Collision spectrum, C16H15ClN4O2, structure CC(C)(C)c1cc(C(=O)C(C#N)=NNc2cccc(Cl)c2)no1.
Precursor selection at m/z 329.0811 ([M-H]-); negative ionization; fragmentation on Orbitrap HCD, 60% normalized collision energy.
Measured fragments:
abundant, over 30%	124.077 [C7H10NO-]
less abundant, 5 to 30%	65.998 [C3NO-],115.030 [C7H3N2-],151.007 [C7H4ClN2-]
low abundance, up to 5%	67.006,68.014 [C3H2NO-],126.011 [C6H5ClN-]
